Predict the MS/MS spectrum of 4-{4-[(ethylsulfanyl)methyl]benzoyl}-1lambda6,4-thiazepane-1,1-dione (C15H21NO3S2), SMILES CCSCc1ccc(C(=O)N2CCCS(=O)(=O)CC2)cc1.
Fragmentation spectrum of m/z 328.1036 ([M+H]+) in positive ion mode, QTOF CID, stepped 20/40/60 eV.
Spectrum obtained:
strong (>30%): 118.0418 [C8H6O+] 179.0538 [C10H11OS+]
medium (5-30%): 89.0391 [C7H5+] 90.0469 [C7H6+]
weak (<5%): 151.0582 [C9H11S+]
CCS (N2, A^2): 179.2
